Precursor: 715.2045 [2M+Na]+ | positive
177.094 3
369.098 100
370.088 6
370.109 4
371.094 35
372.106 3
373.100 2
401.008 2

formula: C18H19ClN2O3
precursor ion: C36H38Cl2N4NaO6+
smiles: CN(CC(=O)NCc1ccc2c(c1)OCO2)Cc1cccc(Cl)c1
instrument: Bruker timsTOF Pro 2
collision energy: 40 eV
ccs: 255.4
